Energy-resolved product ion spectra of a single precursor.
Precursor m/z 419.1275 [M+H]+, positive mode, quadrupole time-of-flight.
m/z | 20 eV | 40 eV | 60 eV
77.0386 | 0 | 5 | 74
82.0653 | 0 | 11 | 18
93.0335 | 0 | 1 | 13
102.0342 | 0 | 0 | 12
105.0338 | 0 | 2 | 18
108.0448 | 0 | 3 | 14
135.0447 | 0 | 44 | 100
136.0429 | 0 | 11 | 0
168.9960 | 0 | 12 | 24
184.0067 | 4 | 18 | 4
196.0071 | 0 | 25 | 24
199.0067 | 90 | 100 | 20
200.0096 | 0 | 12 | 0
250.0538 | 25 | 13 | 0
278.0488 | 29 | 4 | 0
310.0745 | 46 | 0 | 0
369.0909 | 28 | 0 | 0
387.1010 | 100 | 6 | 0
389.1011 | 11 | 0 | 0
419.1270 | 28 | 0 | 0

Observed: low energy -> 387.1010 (C19H19N2O5S+) base peak; high energy -> 135.0447 (C8H7O2+) base peak.
{"fragments": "387.1010 C19H19N2O5S+, 369.0909 C19H17N2O4S+, 310.0745 C14H16NO5S+, 278.0488 C13H12NO4S+, 250.0538 C12H12NO3S+, 199.0067 C8H7O4S+, 196.0071 C8H6NO3S+, 184.0067 C7H6NO3S+", "formula": "C20H22N2O6S", "smiles": "c1(O)cccc(NC(=O)C2CCN(S(=O)(=O)c3ccccc3C(=O)OC)CC2)c1", "name": "methyl 2-({4-[(3-hydroxyphenyl)carbamoyl]piperidin-1-yl}sulfonyl)benzoate"}
